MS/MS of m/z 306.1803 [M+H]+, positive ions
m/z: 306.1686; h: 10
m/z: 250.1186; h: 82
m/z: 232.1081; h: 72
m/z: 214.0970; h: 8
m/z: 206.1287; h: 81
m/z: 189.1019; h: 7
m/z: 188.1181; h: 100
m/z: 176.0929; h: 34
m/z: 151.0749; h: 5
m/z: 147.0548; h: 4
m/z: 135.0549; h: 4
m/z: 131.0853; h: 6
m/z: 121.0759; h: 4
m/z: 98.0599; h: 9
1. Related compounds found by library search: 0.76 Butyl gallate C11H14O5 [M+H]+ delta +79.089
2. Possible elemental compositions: C11H24ClN7O (-0.2 ppm), C10H24N7O2P (+0.4 ppm), C14H25F2N3S (-2.3 ppm), C16H26ClF2N (+2.8 ppm), C16H23N3O3 (-3.0 ppm); 7 CHNOPSFCl formulas within 5 ppm
3. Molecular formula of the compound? C16H23N3O3
4. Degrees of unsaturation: 7
5. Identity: tert-butyl 3-[(2-aminophenyl)carbamoyl]pyrrolidine-1-carboxylate
6. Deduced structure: CC(C)(C)OC(=O)N1CCC(C(=O)Nc2ccccc2N)C1
7. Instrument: Orbitrap ID-X
8. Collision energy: 20% (normalized)
